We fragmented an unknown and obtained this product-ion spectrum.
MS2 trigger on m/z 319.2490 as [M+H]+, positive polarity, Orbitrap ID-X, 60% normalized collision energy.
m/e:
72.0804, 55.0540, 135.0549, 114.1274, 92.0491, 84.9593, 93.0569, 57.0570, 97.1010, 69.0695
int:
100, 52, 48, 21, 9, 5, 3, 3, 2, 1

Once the [M+H]+ adduct is accounted for, M = 319.2490 - 1.0073 = 318.2417 Da.
Note: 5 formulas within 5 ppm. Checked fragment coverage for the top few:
C18H30N4O -0.7 ppm, 98%
C11H27FN10 +4.1 ppm, 75%
C15H31FN4O2 -4.3 ppm, 75%
Since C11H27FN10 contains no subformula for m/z 135.0549, and C18H30N4O yields C7H7N2O+, the latter is preferred.
Record: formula C18H30N4O; mass accuracy -0.7 ppm; RDBE 6; chosen by fragment support.
Formulas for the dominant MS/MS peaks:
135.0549 C7H7N2O+, loss of C11H24N2
114.1274 C7H16N+, loss of C11H15N3O
93.0569 C6H7N+, loss of C12H24N3O
92.0491 C6H6N+, loss of C12H25N3O
72.0804 C4H10N+, loss of C14H21N3O
55.0540 C4H7+, loss of C14H24N4O
Substructure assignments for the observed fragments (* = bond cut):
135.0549 *C(=O)NCc1cccnc1
114.1274 *N1CC(C)CC(C)C1
93.0569 *Cc1cccnc1
92.0491 *Cc1cccnc1
Identified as CC1CC(C)CN(C(C)(C)CNC(=O)NCc2cccnc2)C1 (molecular formula C18H30N4O).
